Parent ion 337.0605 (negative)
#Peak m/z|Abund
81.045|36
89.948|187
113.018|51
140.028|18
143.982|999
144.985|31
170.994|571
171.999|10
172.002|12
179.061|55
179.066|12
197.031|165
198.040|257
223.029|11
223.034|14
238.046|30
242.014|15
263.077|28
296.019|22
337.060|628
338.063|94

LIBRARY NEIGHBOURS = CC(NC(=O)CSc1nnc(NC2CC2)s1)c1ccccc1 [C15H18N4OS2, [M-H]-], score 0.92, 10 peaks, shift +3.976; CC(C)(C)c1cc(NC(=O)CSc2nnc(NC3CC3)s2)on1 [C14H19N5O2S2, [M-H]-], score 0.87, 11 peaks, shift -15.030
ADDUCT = [M-H]-
CANDIDATE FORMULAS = C7H12F5N6O2P (-0.5 ppm), C14H15FN4OS2 (+1.9 ppm), C15H15ClN2O5 (+2.4 ppm), C12H20FN2O2PS2 (-3.0 ppm), C16H18O4S2 (+9.2 ppm); 109 CHNOPSFCl formulas within 10 ppm
FORMULA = C14H15FN4OS2
PRECURSOR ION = C14H14FN4OS2-
FRAGMENTS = 198.040 C9H9FNOS-; 143.982 C4H4N2S2-
SMILES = O=C(CSc1nnc(NC2CC2)s1)NCc1ccc(F)cc1
NAME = 2-{[5-(cyclopropylamino)-1,3,4-thiadiazol-2-yl]sulfanyl}-N-[(4-fluorophenyl)methyl]acetamide
INSTRUMENT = Bruker timsTOF Pro 2
COLLISION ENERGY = 20 eV
CCS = 177.1
